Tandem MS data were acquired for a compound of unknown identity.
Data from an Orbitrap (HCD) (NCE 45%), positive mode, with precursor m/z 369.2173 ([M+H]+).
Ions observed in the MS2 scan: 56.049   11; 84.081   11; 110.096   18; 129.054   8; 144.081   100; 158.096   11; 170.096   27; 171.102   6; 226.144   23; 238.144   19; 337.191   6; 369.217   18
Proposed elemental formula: C22H28N2O3
Detected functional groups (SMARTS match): ester, methoxy, tertiary amine, benzene ring, indole, piperidine
2D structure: CCC1CN2CCc3c([nH]c4ccccc34)C2CC1C(=COC)C(=O)OC
Compound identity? Hirsutine
